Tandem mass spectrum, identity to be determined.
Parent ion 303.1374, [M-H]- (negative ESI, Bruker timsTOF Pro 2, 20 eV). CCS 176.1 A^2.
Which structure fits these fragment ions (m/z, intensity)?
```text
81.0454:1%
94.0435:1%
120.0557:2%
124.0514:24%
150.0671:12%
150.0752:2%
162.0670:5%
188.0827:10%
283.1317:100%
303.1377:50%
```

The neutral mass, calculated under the [M-H]- assumption, is 303.1374 + 1.0073 = 304.1447 Da.
Elemental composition C14H17FN6O (-0.4 ppm, RDBE 9), picked from 30 formulas within 10 ppm.
Diagnostic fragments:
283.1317 C14H15N6O-, loss of hydrogen fluoride (FH)
188.0827 C10H10N3O-, loss of C4H6FN3
162.0670 C8H8N3O-, loss of C6H8FN3
150.0671 C7H8N3O-, loss of C7H8FN3
124.0514 C5H6N3O-, loss of C9H10FN3
Give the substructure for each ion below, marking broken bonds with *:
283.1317 *C1CC(CNC(=O)c2c[nH]c(C)n2)N(c2cccnn2)C1
162.0670 *CC(*)CNC(=O)c1c[nH]c(C)n1
150.0671 *C(*)CNC(=O)c1c[nH]c(C)n1
124.0514 *NC(=O)c1c[nH]c(C)n1
Everything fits n1ncccc1N1CC(F)CC1CNC(=O)c1c[nH]c(C)n1, a C14H17FN6O molecule.
